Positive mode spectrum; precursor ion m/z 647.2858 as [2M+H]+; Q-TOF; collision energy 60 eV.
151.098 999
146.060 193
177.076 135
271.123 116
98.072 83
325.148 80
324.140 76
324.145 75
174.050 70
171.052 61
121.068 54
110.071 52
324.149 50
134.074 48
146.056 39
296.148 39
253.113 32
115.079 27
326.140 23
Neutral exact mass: 323.1382. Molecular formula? C17H17N5O2. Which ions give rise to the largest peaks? 324.145 C17H18N5O2+, 177.076 C8H9N4O+, 151.098 C7H11N4+, 146.060 C9H8NO+, 98.072 C4H8N3+. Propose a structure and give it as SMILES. Cc1cc(NC(=O)Cc2ccc3c(c2)NC(=O)C3)n(CCC#N)n1.
